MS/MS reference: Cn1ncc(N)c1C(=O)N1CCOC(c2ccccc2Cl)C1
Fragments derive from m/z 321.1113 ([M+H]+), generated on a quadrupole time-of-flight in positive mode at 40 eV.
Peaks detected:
**STRONG [>30%]** 124.0513
**MEDIUM [5-30%]** 69.0459 70.0297 91.0549 96.0561 103.0543 119.0499 125.0160 130.0657 137.0161 139.0317 144.0817 145.0882 154.0426 155.0267 180.0583 193.0528 196.0537 198.0689 224.0488
Ion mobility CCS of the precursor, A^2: 171.9
